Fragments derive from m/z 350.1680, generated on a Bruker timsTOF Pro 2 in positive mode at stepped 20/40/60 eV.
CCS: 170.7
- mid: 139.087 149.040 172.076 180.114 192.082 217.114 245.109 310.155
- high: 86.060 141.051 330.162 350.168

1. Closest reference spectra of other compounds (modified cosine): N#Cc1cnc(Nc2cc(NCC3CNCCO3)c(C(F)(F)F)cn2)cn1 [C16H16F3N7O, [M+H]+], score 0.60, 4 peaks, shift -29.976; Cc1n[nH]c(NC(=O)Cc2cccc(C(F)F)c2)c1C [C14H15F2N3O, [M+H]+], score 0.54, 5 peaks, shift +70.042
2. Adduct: [M+H]+
3. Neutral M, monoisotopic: 349.1602
4. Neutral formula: C18H21F2N3O2
5. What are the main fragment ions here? 330.162 C18H21FN3O2+; 310.155 C18H20N3O2+; 192.082 C11H11FNO+; 180.114 C9H14N3O+; 172.076 C11H10NO+; 141.051 C8H7F2+; 139.087 C7H11N2O+; 86.060 C4H8NO+
6. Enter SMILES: Cc1n[nH]c(C)c1C1COCCN1C(=O)Cc1cccc(C(F)F)c1
